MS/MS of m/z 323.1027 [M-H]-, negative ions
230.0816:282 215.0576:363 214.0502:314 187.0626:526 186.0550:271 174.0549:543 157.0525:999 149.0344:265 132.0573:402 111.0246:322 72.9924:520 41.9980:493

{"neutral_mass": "324.1110", "candidate_formulas": "C13H16F4N2O3 (+0.8 ppm), C10H20N4O6S (-1.2 ppm), C8H18Cl2N10 (+2.1 ppm), C18H19ClF2O (+2.2 ppm), C18H16N2O4 (-3.2 ppm); 31 CHNOPSFCl formulas within 5 ppm", "formula": "C18H16N2O4", "fragments": "174.0549 C10H8NO2-; 157.0525 C10H7NO-; 41.9980 CNO-", "diagnostic_ions": "41.9980 = cyanate", "rdbe": "12", "name": "N-[3-(FURAN-2-YL)-1,2-OXAZOL-5-YL]-1-(4-METHOXYPHENYL)CYCLOPROPANE-1-CARBOXAMIDE", "smiles": "COc1ccc(C2(C(=O)Nc3cc(-c4ccco4)no3)CC2)cc1", "instrument": "Orbitrap ID-X", "collision_energy": "NCE 45%"}
